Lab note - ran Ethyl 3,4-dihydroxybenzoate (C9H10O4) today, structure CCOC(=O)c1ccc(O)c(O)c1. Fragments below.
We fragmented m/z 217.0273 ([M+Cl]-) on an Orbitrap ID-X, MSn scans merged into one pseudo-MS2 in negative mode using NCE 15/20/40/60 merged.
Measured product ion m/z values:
strong (>30%): 108.021 [C6H4O2-] 109.029 [C6H5O2-] 181.050 [C9H9O4-]
medium (5-30%): 152.011 [C7H4O4-] 153.019 [C7H5O4-]
weak (<5%): 91.019 [C6H3O-]
